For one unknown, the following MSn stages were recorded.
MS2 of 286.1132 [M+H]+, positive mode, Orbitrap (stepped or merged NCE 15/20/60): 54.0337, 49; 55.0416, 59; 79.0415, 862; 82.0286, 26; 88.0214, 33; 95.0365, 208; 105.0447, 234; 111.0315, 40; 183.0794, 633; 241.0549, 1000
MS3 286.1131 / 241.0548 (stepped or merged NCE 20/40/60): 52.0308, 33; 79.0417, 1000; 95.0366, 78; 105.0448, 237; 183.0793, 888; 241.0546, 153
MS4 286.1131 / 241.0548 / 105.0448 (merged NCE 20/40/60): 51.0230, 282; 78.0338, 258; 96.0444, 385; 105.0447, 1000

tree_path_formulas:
C14H16N5S+, minus C2H7N gives C12H9N4S+, minus C6H4N2S gives C6H5N2+
Identify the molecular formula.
C14H15N5S
Proposed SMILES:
CN(C)C(=S)NN=C(c1ccccn1)c1ccccn1
What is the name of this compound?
Dp44mT
